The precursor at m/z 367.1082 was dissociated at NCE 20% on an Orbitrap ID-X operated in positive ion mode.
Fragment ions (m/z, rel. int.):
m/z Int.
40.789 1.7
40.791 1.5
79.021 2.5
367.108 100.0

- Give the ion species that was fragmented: [M+Na]+
- How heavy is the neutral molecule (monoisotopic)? 344.1195
- Candidate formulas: C18H20N2O3S (-1.4 ppm), C20H21ClO3 (+3.1 ppm), C12H25ClN2O5S (+5.0 ppm); 41 CHNOPSFCl formulas within 5 ppm
- What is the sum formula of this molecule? C18H20N2O3S
- Functional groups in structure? amide; benzene ring; morpholine; thiophene
- Tentative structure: Cc1sc(NC(=O)c2ccccc2)c(C(=O)N2CCOCC2)c1C
